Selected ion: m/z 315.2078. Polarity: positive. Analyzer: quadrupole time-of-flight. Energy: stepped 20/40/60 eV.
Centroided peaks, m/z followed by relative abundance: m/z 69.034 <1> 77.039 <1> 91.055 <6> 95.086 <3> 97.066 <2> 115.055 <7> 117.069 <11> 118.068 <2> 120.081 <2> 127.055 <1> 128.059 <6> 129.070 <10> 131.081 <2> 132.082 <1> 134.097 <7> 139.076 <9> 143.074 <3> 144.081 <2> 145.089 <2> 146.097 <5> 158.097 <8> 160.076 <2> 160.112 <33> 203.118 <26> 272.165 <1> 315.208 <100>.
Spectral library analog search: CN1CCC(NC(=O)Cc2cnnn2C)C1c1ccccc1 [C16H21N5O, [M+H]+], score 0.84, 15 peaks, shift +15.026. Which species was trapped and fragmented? [M+H]+. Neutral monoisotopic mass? 314.1994. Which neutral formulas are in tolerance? C9H27FN8OS (-2.3 ppm), C10H28FN6O2P (+3.1 ppm), C19H26N2O2 (+3.5 ppm), C16H30ClF3 (+5.4 ppm); 19 CHNOPSFCl formulas within 10 ppm. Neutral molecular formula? C19H26N2O2. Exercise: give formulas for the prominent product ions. 203.118 C12H15N2O+; 160.112 C11H14N+; 158.097 C11H12N+; 139.076 C8H11O2+; 134.097 C9H12N+; 129.070 C10H9+; 117.069 C9H9+; 115.055 C9H7+. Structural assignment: C=C(C)C1OCCC1C(=O)NC1CCN(C)C1c1ccccc1.
